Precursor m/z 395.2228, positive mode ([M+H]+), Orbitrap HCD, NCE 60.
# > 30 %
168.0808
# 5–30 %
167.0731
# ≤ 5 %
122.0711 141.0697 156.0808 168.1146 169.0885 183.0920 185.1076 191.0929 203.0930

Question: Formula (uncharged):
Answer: C26H26N4
Question: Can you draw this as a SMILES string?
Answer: c1ccc(-c2ccc(CNCCNCc3ccc(-c4ccccn4)cc3)cc2)nc1
